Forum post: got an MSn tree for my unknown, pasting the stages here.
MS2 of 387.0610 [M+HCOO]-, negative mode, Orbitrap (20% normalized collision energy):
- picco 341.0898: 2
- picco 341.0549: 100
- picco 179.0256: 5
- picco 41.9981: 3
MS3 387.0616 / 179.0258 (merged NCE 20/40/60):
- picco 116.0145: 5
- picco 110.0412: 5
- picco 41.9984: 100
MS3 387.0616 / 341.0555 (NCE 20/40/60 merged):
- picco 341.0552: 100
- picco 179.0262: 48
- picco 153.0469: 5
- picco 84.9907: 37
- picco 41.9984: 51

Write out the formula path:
C16H11F4N2O5-, minus C8H7F3O3 gives C8H4FN2O2-
C16H11F4N2O5-, minus CH2O2 gives C15H9F4N2O3-
Determine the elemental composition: C15H10F4N2O3
Give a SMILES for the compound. NC(=O)c1cc(NC(=O)c2ccccc2OC(F)(F)F)ccc1F
